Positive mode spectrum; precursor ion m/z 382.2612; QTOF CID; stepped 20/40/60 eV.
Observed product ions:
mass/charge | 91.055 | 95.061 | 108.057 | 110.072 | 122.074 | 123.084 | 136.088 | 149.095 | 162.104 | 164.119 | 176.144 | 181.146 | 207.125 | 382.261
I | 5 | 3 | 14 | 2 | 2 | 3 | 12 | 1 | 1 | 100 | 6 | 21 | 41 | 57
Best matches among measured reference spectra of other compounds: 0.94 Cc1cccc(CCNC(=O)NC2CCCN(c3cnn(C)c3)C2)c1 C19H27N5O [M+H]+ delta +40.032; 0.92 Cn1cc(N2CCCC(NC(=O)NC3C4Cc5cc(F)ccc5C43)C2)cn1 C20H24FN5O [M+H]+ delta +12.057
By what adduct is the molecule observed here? [M+H]+
Possible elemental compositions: C19H32FN5O2 (-0.2 ppm), C21H36ClN3O (-2.0 ppm), C22H31N5O (+2.8 ppm), C19H41ClNO2P (-6.3 ppm), C16H36FN5O2S (-9.1 ppm); 24 CHNOPSFCl formulas within 10 ppm
Formula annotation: C22H31N5O
Any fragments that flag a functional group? 91.055 = benzyl/tropylium
What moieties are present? urea, benzene ring, piperidine, pyrazole
Best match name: 3-[(1-benzylcyclobutyl)methyl]-1-[1-(1-methyl-1H-pyrazol-4-yl)piperidin-3-yl]urea
Structure, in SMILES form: Cn1cc(N2CCCC(NC(=O)NCC3(Cc4ccccc4)CCC3)C2)cn1
